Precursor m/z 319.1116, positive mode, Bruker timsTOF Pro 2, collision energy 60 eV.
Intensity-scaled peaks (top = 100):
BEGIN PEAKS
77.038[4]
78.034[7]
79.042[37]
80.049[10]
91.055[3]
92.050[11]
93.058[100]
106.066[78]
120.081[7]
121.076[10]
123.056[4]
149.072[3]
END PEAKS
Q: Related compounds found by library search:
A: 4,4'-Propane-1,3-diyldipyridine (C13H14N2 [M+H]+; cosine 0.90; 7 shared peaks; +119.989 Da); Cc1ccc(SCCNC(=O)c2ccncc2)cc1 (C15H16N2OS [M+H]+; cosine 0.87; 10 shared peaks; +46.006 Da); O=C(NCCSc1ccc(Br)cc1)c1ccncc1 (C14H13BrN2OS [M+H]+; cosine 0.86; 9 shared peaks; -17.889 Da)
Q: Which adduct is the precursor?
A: [M+H]+
Q: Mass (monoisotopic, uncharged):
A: 318.1038
Q: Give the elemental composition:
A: C16H18N2O3S
Q: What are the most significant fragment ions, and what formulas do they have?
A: 121.076 C7H9N2+; 80.049 C5H6N+; 79.042 C5H5N+
Q: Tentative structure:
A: Cc1ccc(S(=O)(=O)CC(C)NC(=O)c2ccncc2)cc1
